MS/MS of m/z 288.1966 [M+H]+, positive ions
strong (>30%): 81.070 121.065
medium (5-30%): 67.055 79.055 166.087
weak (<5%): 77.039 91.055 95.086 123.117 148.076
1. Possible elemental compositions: C15H26FNO3 (-1.2 ppm), C18H25NO2 (+2.8 ppm), C8H23F2N7O2 (+4.2 ppm), C13H23F2N5 (-9.8 ppm); 9 CHNOPSFCl formulas within 10 ppm
2. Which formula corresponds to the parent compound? C18H25NO2
3. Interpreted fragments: 166.087 C9H12NO2+; 121.065 C8H9O+; 81.070 C6H9+; 79.055 C6H7+; 67.055 C5H7+
4. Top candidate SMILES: COc1ccc(CC(=O)NC(C)C2CC3CCC2C3)cc1
5. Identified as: N-(1-{bicyclo[2.2.1]heptan-2-yl}ethyl)-2-(4-methoxyphenyl)acetamide
6. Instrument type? Bruker timsTOF Pro 2
7. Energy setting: 40 eV
8. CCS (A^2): 174.4
